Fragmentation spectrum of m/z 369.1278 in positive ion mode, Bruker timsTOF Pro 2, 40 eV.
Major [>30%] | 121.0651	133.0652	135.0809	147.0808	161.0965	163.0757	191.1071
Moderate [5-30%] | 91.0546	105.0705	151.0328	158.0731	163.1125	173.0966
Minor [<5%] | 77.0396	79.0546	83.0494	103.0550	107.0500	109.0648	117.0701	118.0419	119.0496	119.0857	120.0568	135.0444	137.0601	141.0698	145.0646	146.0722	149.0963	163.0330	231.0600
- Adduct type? [M+H]+
- Neutral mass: 368.1195
- Molecular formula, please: C20H20N2O3S
- Which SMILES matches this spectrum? COc1ccc(C2(C(=O)Nc3nc4ccccc4s3)CCOCC2)cc1
